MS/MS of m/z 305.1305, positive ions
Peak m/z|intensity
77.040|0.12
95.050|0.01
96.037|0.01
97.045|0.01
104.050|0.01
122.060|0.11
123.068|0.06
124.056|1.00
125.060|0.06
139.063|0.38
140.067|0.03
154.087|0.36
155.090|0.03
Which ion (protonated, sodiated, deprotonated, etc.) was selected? [M+H]+. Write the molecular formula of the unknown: C16H17FN2O3. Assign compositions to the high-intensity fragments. 139.063 C7H9NO2+, 124.056 C7H7FN+, 122.060 C7H8NO+. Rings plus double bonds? 9. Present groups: amide, methoxy, aniline nitrogen, benzene ring, aryl fluoride. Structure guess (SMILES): COc1ccc(NC(=O)CNc2ccccc2F)c(OC)c1. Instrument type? Bruker timsTOF Pro 2. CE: 40 eV. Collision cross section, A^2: 171.3.
